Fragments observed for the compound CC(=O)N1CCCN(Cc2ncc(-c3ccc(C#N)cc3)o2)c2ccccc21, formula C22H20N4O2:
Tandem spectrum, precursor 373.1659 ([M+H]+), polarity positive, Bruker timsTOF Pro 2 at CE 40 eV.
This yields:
strong (>30%): 128.050 [C9H6N+] 148.100 [C9H12N2+] 161.108 [C10H13N2+]
medium (5-30%): 119.061 [C7H7N2+] 120.068 [C7H8N2+] 130.066 [C9H8N+] 133.077 [C8H9N2+] 146.085 [C9H10N2+] 147.092 [C9H11N2+] 183.056 [C11H7N2O+] 190.111 [C11H14N2O+] 203.119 [C12H15N2O+]
